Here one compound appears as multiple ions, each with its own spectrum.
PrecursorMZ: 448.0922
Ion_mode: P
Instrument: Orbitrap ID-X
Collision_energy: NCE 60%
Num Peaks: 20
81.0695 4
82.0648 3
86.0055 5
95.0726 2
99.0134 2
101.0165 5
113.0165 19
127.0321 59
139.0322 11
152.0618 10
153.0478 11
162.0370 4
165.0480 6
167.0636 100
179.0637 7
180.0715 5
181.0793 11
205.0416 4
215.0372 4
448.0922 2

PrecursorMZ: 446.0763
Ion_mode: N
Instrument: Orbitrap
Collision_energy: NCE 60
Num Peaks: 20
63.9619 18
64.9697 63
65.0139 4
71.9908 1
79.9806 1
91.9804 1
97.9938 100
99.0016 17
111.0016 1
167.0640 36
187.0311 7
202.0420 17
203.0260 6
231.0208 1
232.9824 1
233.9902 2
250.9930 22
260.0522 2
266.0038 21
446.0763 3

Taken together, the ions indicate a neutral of 447.0849 from 448.0922 as [M+H]+; 447.0836 from 446.0763 as [M-H]-.
Neutral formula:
C21H22ClN3O2S2
Fragment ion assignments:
from the [M-H]- precursor, 250.9930 C12H8ClO2S-; 99.0016 C3H3N2S-; 97.9938 C3H2N2S-; 64.9697 HO2S-; 63.9619 O2S-
Structure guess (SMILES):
O=S(=O)(NCC1CCCN(c2nccs2)C1)c1cccc(-c2ccc(Cl)cc2)c1
